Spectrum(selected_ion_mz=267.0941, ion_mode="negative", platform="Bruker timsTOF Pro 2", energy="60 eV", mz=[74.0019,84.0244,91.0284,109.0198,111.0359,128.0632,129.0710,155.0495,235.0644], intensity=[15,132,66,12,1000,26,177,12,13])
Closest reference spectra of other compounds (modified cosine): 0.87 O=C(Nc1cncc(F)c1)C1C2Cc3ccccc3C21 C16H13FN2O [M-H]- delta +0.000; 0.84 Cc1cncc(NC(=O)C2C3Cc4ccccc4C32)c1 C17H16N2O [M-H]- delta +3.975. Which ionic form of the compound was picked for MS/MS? [M-H]-. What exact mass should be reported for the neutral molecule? 268.1012. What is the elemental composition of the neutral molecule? C16H13FN2O. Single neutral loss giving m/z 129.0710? C6H3FN2O. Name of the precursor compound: N-(6-fluoropyridin-3-yl)-1H,1aH,6H,6aH-cyclopropa[a]indene-1-carboxamide. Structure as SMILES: O=C(Nc1ccc(F)nc1)C1C2Cc3ccccc3C21.
